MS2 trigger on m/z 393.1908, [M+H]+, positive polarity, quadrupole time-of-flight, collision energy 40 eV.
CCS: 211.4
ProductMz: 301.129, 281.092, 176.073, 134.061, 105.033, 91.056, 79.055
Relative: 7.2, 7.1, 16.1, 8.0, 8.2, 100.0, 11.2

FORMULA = C22H24N4O3
SMILES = CC(=O)NCc1ccc(-c2nc(C3CN(Cc4ccccc4)CCO3)no2)cc1
